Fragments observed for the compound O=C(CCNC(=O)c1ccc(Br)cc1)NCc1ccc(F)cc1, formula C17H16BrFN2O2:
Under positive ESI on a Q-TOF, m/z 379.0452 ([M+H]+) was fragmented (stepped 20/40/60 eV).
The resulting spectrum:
high (> 30 %): m/z 182.945 / 253.982 [C10H9BrNO2+] / 109.045 [C7H6F+]
mid (5–30 %): m/z 154.949 [C6H4Br+] / 211.971 / 180.083 [C10H11FNO+] / 379.045 [C17H17BrFN2O2+]
